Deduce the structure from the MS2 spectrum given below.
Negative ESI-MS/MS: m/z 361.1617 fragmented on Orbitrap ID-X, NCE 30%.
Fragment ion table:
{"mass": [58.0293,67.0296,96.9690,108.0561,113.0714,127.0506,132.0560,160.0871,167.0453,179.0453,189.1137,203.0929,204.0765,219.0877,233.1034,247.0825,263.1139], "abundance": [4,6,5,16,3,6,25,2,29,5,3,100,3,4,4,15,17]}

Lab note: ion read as [M-H]-, so M = 361.1617 + 1.0073 = 362.1690 Da.
The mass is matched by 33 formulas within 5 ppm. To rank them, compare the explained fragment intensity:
C10H23N10O3P -0.7 ppm, 98%
C16H22N6O4 -3.5 ppm, 98%
C14H24F2N6OS -2.9 ppm, 91%
Candidate C16H22N6O4 preferred (-3.5 ppm, RDBE 9); candidates such as C10H23N10O3P achieve the same coverage only with more heteroatom kinds.
Top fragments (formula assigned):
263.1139 C12H15N4O3-, loss of C4H6N2O
203.0929 C10H11N4O-, loss of C6H10N2O3
167.0453 C7H7N2O3-, loss of C9H14N4O
132.0560 C7H6N3-, loss of C9H15N3O4
108.0561 C5H6N3-, loss of C11H15N3O4
Structural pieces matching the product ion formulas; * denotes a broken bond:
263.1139 *C(=O)NC(Cc1cnc[nH]1)C(=O)N1CCCC1C(*)=O
203.0929 *NC(Cc1cnc[nH]1)C(=O)N1CCCC1*
167.0453 *C(=O)C(*)NC(=O)C1CCC(=O)N1
108.0561 *NC(*)Cc1cnc[nH]1
Matched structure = protirelin, C16H22N6O4, NC(=O)C1CCCN1C(=O)C(Cc1cnc[nH]1)NC(=O)C1CCC(=O)N1
Natural-product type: Amino acids and Peptides > Small peptides
From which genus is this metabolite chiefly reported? Homo
